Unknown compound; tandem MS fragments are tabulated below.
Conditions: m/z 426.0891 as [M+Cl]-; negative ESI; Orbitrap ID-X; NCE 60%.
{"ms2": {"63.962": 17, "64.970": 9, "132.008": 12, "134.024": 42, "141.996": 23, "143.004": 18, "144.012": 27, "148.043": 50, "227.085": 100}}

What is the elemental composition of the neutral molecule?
C18H21N3O5S
What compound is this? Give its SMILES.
Cn1cc(S(=O)(=O)N2CCCCC2)cc1C(=O)Nc1ccc2c(c1)OCO2
